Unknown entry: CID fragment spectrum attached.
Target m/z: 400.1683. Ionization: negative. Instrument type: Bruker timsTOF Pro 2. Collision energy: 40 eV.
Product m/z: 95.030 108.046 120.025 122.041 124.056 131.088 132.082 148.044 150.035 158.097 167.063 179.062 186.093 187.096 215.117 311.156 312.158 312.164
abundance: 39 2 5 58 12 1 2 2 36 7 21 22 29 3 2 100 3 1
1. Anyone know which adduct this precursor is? [M+HCOO]-
2. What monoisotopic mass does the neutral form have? 355.1696
3. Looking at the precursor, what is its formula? C21H23FN3O4-
4. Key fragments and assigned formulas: 311.156 C19H20FN2O-; 186.093 C12H12NO-; 179.062 C9H8FN2O-; 122.041 C7H5FN-; 95.030 C6H4F-
5. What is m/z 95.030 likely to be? C6H4F-
6. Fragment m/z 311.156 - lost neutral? C2H3NO3
7. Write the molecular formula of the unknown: C20H22FN3O2
8. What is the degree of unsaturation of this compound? 11
9. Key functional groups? amide, urea, benzene ring, aryl fluoride
10. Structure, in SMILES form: Cc1ccccc1C1(CNC(=O)NC(C(N)=O)c2ccc(F)cc2)CC1
